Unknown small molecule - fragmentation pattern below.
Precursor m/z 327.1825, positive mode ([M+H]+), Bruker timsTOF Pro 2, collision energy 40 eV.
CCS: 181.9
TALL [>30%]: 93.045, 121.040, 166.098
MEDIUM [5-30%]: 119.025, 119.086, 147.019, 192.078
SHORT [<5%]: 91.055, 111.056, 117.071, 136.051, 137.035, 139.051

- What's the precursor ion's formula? C18H23N4O2+
- Which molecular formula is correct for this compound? C18H22N4O2
- Substructures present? amide, urea, benzene ring, pyridine
- Deduced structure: Cc1ccc(C(C)NC(=O)Nc2ccnc(C(=O)N(C)C)c2)cc1
